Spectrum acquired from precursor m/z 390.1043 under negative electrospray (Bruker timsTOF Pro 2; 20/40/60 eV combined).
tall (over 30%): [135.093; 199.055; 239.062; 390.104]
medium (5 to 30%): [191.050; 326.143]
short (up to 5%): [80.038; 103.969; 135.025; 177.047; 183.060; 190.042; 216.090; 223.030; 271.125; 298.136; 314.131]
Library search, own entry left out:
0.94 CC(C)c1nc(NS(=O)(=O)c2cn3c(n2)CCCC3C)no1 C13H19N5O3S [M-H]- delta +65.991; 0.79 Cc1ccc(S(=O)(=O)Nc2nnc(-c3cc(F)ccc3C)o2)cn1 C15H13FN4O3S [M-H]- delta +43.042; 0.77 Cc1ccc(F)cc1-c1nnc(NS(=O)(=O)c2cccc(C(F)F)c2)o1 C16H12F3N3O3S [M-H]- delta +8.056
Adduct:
[M-H]-
What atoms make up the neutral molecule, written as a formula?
C17H18FN5O3S
Proposed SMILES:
CC1CCCc2nc(S(=O)(=O)Nc3noc(Cc4ccc(F)cc4)n3)cn21
